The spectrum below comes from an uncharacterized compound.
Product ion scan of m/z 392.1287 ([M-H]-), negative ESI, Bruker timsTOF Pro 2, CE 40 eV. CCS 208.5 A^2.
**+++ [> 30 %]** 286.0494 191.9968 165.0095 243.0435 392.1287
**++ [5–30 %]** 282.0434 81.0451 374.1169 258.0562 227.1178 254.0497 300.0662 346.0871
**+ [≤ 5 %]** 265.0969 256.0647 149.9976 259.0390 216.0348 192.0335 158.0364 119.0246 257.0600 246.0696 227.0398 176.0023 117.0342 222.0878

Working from [M-H]-: M = 392.1287 + 1.0073 = 393.1360 Da.
Taking C21H20ClN5O from the 131 candidates at 10 ppm (+0.9 ppm error, RDBE 14).
Interpreting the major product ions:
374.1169 C21H17ClN5-, loss of water (H2O)
286.0494 C13H9ClN5O-, loss of C8H10
282.0434 C15H9ClN3O-, loss of C6H10N2
258.0562 C12H9ClN5-, loss of C9H10O
254.0497 C14H9ClN3-, loss of C7H10N2O
191.9968 C8H3ClN3O-, loss of C13H16N2
81.0451 C4H5N2-, loss of C17H14ClN3O
Pieces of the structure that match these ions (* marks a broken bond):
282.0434 *C(=O)Nc1nc2cccc(Cl)c2n1Cc1ccccc1
254.0497 *Nc1nc2cccc(Cl)c2n1Cc1ccccc1
191.9968 *C(=O)Nc1nc2cccc(Cl)c2n1*
81.0451 *c1cc(C)nn1*
Taken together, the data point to N-(1-benzyl-7-chloro-1H-1,3-benzodiazol-2-yl)-1-ethyl-3-methyl-1H-pyrazole-5-carboxamide (C21H20ClN5O; CCn1nc(C)cc1C(=O)Nc1nc2cccc(Cl)c2n1Cc1ccccc1).
